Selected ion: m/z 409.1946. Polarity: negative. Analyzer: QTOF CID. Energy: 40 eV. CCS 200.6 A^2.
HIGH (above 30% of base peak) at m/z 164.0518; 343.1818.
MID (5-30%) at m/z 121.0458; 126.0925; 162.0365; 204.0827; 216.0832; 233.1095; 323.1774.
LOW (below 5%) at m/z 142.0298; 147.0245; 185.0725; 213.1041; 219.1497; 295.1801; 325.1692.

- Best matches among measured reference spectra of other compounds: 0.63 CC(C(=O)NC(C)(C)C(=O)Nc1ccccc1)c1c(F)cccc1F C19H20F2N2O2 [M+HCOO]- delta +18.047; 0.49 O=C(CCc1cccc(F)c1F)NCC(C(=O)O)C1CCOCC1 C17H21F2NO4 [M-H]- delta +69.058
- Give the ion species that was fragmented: [M+HCOO]-
- Neutral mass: 364.1962
- Candidate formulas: C20H26F2N2O2 (+0.4 ppm), C15H26F6N2O (+4.0 ppm), C18H31F2O3P (-4.1 ppm), C19H31ClF2O2 (-4.6 ppm), C20H29FN2OS (-5.7 ppm); 43 CHNOPSFCl formulas within 10 ppm
- Molecular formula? C20H26F2N2O2
- Assign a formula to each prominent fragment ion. 343.1818 C20H24FN2O2-, 164.0518 C9H7FNO-, 162.0365 C9H5FNO-
- What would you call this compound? N-(1-cyclohexanecarbonylpyrrolidin-3-yl)-3-(2,3-difluorophenyl)propanamide
- Annotated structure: O=C(CCc1cccc(F)c1F)NC1CCN(C(=O)C2CCCCC2)C1
